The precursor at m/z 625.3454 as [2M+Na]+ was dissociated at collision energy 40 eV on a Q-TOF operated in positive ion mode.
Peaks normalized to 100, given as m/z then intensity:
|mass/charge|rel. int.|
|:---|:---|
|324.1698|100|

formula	C17H23N3O2
